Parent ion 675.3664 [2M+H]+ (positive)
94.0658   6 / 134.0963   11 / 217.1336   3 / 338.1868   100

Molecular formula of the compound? C20H23N3O2. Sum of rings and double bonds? 11. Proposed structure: Cc1ccc(C(C)(C)NC(=O)c2ccc3c(c2)C(C)(C)C(=O)N3)cn1. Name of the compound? 3,3-dimethyl-N-[2-(6-methylpyridin-3-yl)propan-2-yl]-2-oxo-2,3-dihydro-1H-indole-5-carboxamide. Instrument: Bruker timsTOF Pro 2. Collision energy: 60 eV. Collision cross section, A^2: 263.9.
